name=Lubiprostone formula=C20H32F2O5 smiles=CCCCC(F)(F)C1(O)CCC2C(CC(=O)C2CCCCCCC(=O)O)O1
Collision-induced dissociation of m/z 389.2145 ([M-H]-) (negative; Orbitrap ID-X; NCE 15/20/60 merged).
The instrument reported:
strong (>30%): 331.190 [C20H27O4-] 351.196 [C20H28FO4-] 371.202 [C20H29F2O4-] 389.213 [C20H31F2O5-]
medium (5-30%): 83.050 [C5H7O-] 109.065 [C7H9O-] 113.097 [C7H13O-] 129.072 [C7H10FO-] 163.113 [C11H15O-] 202.099 [C13H14O2-] 209.118 [C12H17O3-] 221.118 [C13H17O3-] 287.200 313.179 [C20H25O3-]
weak (<5%): 161.097 [C11H13O-] 173.097 [C12H13O-]
